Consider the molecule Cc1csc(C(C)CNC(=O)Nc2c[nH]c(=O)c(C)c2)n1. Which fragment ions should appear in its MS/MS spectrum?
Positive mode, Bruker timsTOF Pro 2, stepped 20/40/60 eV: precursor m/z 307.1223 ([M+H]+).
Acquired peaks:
over 30% | 128.054 [C6H10NS+]; 140.054 [C7H10NS+]; 151.051 [C7H7N2O2+]; 157.080 [C7H13N2S+]; 183.059 [C8H11N2OS+]
5 to 30% | 105.045 [C6H5N2+]; 112.022 [C5H6NS+]; 113.030 [C5H7NS+]; 125.072 [C6H9N2O+]; 126.038 [C6H8NS+]; 127.045 [C6H9NS+]; 133.040 [C7H5N2O+]; 307.123 [C14H19N4O2S+]
up to 5% | 73.012; 100.022 [C4H6NS+]; 123.056 [C6H7N2O+]
Ion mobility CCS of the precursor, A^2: 174.5
